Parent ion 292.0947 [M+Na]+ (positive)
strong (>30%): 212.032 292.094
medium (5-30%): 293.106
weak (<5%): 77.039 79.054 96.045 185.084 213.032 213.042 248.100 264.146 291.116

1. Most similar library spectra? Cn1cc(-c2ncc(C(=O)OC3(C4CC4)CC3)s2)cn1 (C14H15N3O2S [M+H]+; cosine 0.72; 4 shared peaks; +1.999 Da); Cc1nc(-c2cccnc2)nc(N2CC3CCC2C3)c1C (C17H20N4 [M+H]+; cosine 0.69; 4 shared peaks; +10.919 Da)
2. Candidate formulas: C16H15NO3 (+1.1 ppm), C14H12FN5 (-8.2 ppm), C8H20ClN5OS (-8.3 ppm); 22 CHNOPSFCl formulas within 10 ppm
3. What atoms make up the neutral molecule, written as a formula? C16H15NO3
4. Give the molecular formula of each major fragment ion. 212.032 C10H7NNaO3+
5. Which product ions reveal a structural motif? 77.039 = phenyl
6. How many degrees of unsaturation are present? 10
7. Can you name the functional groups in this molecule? ester; benzene ring
8. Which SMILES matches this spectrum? O=C(OC1(C2CC2)CC1)c1coc(-c2ccccc2)n1
9. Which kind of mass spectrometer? Bruker timsTOF Pro 2
10. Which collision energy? stepped 20/40/60 eV
11. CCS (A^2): 177.3
